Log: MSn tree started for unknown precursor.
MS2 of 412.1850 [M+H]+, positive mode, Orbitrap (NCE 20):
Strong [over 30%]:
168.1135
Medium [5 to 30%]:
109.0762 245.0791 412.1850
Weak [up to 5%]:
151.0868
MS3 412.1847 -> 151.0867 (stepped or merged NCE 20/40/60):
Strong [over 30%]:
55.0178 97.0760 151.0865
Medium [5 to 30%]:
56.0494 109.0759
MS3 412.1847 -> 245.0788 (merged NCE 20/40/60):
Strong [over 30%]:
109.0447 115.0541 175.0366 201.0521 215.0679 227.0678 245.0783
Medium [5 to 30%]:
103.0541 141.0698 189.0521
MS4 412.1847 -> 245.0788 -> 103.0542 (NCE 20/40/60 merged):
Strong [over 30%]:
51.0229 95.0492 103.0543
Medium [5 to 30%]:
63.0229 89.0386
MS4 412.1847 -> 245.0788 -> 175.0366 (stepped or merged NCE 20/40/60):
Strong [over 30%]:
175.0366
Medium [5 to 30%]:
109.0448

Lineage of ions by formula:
C20H25F3N3O3+ -(C12H14F3NO2)-> C8H11N2O+
C20H25F3N3O3+ -(C8H13N3O)-> C12H12F3O2+ -(C4H6O)-> C8H6F3O+
formula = C20H24F3N3O3
smiles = Cc1c(CCC(=O)NC2(c3cccc(OC(F)(F)F)c3)CCOCC2)cnn1C
